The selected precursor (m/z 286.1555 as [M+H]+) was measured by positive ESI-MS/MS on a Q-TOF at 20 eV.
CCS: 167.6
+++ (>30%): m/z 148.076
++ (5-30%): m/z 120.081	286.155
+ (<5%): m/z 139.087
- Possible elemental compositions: C16H19N3O2 (+1.7 ppm), C13H20FN3O3 (-2.3 ppm), C14H24NO3P (-4.1 ppm); 20 CHNOPSFCl formulas within 10 ppm
- Formula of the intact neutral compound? C16H19N3O2
- Fragment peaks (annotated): 148.076 C9H10NO+, 120.081 C8H10N+
- Which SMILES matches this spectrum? n1c(CO)cccc1CNC(=O)CCCc1ccccn1
- Proper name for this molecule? N-{[6-(hydroxymethyl)pyridin-2-yl]methyl}-4-(pyridin-2-yl)butanamide
